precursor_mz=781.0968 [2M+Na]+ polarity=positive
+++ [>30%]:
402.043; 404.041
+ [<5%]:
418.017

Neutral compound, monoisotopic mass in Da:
379.0535
So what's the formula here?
C17H12ClF2N3O3
Calc. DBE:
12
Instrument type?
Bruker timsTOF Pro 2
Collision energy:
20 eV
CCS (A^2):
243.2
